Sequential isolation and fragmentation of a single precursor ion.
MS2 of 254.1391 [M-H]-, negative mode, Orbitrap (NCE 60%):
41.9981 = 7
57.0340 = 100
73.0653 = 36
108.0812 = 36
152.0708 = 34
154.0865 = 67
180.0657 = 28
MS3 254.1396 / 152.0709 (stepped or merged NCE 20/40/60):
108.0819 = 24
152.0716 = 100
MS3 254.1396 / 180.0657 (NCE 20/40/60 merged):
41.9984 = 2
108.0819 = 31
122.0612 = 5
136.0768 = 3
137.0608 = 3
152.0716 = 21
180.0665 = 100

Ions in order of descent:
C13H20NO4-, minus C5H10O2 gives C8H10NO2-
C13H20NO4-, minus C4H10O gives C9H10NO3-
1. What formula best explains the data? C13H21NO4
2. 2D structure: CC(C)(C)OC(=O)N1CCC2(CC2)CC1C(=O)O
